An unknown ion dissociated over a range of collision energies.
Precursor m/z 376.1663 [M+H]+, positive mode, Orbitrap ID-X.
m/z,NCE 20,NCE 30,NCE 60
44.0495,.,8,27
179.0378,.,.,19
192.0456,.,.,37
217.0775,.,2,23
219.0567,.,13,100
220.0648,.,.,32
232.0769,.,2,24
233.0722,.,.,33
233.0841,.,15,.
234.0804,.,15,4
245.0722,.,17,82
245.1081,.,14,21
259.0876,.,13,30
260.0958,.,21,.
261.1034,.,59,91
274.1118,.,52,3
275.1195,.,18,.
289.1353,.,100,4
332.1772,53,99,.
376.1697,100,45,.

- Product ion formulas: 332.1772 C18H23FN3O2+; 289.1353 C16H18FN2O2+; 275.1195 C15H16FN2O2+; 274.1118 C15H15FN2O2+; 261.1034 C14H14FN2O2+; 260.0958 C14H13FN2O2+; 259.0876 C14H12FN2O2+; 245.1081 C14H14FN2O+
- Determine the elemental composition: C19H22FN3O4
- Best-matching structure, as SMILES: C1(n2cc(C(=O)O)c(=O)c3cc(F)c(N4CCNC(C)C4)c(OC)c32)CC1
- Give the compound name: Gatifloxacin
